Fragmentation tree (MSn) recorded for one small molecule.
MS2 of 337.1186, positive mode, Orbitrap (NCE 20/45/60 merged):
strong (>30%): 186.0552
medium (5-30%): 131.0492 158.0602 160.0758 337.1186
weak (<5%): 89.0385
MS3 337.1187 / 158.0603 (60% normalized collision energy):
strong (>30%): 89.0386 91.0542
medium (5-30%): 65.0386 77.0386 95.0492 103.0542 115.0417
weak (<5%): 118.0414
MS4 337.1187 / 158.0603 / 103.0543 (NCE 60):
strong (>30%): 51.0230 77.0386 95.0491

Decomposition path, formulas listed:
C19H17N2O4+, minus C9H9NO3 gives C10H8NO+, minus C2HNO gives C8H7+
1. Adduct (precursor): [M+H]+
2. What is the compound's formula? C19H16N2O4
3. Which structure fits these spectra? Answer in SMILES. Cn1cc(C(=O)Nc2ccc3c(c2)OCCO3)c2ccccc2c1=O
4. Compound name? CeMMEC1
